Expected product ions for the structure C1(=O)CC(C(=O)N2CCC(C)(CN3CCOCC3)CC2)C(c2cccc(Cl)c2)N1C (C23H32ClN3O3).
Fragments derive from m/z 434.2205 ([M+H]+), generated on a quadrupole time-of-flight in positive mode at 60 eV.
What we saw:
peak 100.0764 / 5 C5H10NO+, peak 112.1126 / 11 C7H14N+, peak 115.0547 / 5 C9H7+, peak 116.0624 / 4 C9H8+, peak 151.0316 / 14 C9H8Cl+, peak 154.0425 / 100 C8H9ClN+
Ion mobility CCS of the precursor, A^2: 201.7
